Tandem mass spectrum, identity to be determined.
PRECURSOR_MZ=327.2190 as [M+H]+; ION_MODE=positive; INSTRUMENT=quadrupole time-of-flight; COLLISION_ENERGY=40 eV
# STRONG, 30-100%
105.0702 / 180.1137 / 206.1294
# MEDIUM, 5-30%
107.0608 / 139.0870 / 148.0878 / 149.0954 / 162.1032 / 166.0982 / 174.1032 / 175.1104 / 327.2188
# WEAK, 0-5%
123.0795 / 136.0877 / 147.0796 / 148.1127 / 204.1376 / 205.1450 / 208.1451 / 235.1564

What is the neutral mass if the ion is [M+H]+? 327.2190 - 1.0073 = 326.2117 Da.
How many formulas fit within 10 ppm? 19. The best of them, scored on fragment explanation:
C16H27FN4O2 -0.2 ppm, 91%
C19H26N4O +3.3 ppm, 95%
C16H30N4OS -7.1 ppm, 91%
In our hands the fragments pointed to C19H26N4O: +3.3 ppm, RDBE 9.
Subformula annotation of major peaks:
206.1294 C11H16N3O+, loss of C8H11N
180.1137 C9H14N3O+, loss of C10H13N
174.1032 C10H12N3+, loss of C9H15NO
166.0982 C8H12N3O+, loss of C11H15N
148.0878 C8H10N3+, loss of C11H17NO
107.0608 C6H7N2+, loss of C13H20N2O
105.0702 C8H9+, loss of C11H18N4O
Structural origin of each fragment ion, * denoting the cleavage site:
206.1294 *CCN(CC*)c1cc(C)nc(COC)n1
107.0608 *Cc1nc(*)cc(C)n1
105.0702 *CCc1ccccc1
We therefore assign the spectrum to COCc1nc(C)cc(N2CCN(CCc3ccccc3)CC2)n1, a compound of formula C19H26N4O.
